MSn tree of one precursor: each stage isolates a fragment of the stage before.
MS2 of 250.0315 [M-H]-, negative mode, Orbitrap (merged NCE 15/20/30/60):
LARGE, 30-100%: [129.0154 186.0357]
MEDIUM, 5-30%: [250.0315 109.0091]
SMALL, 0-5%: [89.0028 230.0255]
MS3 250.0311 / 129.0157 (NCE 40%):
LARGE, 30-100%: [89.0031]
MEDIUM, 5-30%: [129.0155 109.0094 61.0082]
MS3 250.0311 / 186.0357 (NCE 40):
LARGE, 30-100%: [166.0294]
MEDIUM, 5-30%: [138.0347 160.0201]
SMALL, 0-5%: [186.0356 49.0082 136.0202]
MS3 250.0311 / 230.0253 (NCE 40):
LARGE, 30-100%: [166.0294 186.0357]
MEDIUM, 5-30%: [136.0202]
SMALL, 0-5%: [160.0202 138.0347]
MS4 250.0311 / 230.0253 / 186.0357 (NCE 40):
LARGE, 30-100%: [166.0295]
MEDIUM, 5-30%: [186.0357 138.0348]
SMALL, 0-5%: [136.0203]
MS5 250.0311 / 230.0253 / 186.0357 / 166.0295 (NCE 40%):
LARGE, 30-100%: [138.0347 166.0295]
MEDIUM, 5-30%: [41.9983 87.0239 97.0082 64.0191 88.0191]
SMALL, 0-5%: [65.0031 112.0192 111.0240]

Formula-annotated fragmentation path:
C12H6F2NO3-, minus C6H3NO2 gives C6H3F2O-
C12H6F2NO3-, minus CHFO2 gives C11H5FNO-
C12H6F2NO3-, minus FH gives C12H5FNO3-, minus CO2 gives C11H5FNO-, minus FH gives C11H4NO-
FORMULA	C12H7F2NO3
SMILES	O=C(O)c1ccnc(Oc2ccc(F)cc2F)c1
